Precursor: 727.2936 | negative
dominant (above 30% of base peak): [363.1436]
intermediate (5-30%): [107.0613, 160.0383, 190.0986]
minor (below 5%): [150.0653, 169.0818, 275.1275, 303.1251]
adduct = [2M-H]-
formula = C18H19F3N4O
fragments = 363.1436 C18H18F3N4O-; 190.0986 C10H12N3O-; 160.0383 C7H5F3N-
groups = amide, aniline nitrogen, benzene ring, pyrrolidine, pyrazole, trifluoromethyl
smiles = C1CCc2[nH]nc(C(=O)NC3CCN(c4ccccc4C(F)(F)F)C3)c21
instrument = Bruker timsTOF Pro 2
collision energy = 60 eV
ccs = 248.2
